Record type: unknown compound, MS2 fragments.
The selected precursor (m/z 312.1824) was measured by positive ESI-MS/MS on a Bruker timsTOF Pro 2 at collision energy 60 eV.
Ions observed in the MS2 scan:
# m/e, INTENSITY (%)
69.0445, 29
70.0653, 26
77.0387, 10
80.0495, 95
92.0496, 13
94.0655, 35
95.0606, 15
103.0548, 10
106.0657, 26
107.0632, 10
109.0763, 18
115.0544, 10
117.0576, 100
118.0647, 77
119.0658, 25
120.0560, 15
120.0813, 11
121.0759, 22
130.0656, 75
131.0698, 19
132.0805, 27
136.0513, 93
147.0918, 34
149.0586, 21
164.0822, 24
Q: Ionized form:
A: [M+H]+
Q: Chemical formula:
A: C17H21N5O
Q: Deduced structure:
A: Cn1cc(NC(=O)N2CCCC2c2cccnc2)c(C2CC2)n1
